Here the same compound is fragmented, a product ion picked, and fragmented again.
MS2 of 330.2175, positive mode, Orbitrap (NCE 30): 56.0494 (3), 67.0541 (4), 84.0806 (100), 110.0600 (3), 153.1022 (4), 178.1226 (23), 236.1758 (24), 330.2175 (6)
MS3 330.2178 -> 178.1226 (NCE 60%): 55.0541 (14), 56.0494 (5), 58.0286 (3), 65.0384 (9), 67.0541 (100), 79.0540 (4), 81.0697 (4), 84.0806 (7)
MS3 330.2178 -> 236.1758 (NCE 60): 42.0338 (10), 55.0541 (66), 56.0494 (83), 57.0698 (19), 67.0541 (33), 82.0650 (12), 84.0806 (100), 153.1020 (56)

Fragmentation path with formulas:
C19H28N3O2+ -(C8H12N2O)-> C11H16NO+
C19H28N3O2+ -(C6H6O)-> C13H22N3O+
Anyone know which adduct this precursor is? [M+H]+. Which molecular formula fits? C19H27N3O2. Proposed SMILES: CC(C)(C)c1ccc(OCC2CCN(C(=O)C3CC=CC3)C2)nn1.
